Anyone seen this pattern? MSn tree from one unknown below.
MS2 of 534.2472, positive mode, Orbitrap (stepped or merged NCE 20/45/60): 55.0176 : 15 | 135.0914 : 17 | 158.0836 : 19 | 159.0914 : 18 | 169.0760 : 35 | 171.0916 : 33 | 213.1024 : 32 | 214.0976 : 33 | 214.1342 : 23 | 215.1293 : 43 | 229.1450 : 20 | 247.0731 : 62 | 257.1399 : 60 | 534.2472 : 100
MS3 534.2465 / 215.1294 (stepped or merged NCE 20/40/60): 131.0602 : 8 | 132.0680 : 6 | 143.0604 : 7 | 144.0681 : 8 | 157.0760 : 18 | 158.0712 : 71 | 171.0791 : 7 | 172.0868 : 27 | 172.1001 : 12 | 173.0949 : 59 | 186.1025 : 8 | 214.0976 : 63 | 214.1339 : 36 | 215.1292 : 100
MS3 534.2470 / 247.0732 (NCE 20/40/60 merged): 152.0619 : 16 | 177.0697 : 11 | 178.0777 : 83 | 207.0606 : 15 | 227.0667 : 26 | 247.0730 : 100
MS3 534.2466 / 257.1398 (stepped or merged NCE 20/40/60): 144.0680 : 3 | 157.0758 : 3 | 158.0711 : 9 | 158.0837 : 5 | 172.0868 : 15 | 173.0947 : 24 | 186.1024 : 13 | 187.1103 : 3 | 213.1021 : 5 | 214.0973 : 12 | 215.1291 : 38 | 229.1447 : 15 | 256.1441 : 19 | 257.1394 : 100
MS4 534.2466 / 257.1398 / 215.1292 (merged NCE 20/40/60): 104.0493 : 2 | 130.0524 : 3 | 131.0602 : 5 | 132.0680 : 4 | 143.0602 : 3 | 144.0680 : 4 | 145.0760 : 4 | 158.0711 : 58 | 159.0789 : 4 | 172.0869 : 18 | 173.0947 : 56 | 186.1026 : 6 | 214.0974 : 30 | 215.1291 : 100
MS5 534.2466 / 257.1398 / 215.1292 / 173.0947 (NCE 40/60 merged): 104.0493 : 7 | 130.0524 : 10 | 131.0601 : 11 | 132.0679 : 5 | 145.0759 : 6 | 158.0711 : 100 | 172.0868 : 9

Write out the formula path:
C30H31F3N5O+, minus C18H16F3NO gives C12H15N4+
C30H31F3N5O+, minus C16H14F3N gives C14H17N4O+, minus C2H2O gives C12H15N4+, minus C2H4N gives C10H11N3+
How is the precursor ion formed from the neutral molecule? [M+H]+
What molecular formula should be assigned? C30H30F3N5O
Annotated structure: CNC(=O)CCc1cc(-c2ccc(-c3ccc(C(F)(F)F)cc3)cc2)nn1-c1ccc(N2CCNCC2)cc1
Known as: ILK-IN-2
